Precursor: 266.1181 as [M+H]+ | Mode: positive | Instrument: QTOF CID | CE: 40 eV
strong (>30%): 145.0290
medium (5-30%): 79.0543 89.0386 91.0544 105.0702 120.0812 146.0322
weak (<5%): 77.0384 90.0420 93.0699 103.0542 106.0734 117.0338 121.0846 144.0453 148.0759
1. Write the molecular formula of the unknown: C17H15NO2
2. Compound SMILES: c1cccc2cc(C(=O)Nc3cc(C)ccc3C)oc12
